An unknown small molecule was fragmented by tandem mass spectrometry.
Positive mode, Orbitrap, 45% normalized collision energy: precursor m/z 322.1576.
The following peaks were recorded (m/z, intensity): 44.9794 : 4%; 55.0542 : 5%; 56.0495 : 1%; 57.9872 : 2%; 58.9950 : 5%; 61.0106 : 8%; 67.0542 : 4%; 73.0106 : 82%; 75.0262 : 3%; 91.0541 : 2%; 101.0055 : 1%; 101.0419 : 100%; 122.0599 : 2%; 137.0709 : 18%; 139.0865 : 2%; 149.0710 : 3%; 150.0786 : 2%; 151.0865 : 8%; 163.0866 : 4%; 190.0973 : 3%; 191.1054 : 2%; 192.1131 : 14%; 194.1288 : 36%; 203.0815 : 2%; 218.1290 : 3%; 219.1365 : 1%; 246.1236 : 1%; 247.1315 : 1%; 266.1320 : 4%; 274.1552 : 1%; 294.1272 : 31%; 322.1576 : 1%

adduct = [M+H]+
formula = C16H23N3O2S
groups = amide; methoxy; aniline nitrogen; thioether; pyridine; piperazine
smiles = COc1cncc(N2CCN(C(=O)C3(SC)CCC3)CC2)c1
